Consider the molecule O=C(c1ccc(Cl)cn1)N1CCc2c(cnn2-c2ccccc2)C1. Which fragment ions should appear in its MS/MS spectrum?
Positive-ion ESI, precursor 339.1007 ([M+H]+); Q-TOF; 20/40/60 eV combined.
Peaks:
M (5-30%): 111.996 [C5H3ClN+]; 130.066; 139.991 [C6H3ClNO+]; 156.078; 166.066 [C12H8N+]; 167.074 [C12H9N+]; 168.070; 171.093; 181.077; 182.085 [C12H10N2+]
S (>30%): 183.093; 339.101 [C18H16ClN4O+]
CCS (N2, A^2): 183.4
